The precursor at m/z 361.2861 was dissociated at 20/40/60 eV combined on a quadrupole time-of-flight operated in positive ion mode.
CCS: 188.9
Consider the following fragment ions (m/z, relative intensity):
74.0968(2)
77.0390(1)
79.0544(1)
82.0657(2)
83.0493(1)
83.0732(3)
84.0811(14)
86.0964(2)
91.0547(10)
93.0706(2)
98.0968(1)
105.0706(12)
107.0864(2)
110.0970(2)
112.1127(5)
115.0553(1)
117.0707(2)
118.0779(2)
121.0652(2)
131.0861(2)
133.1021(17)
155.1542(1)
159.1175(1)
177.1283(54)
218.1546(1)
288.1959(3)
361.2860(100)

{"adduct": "[M+H]+", "formula": "C22H36N2O2", "smiles": "CCN(CC)C1CCN(C(=O)C(C)Oc2cccc(C(C)(C)C)c2)CC1"}
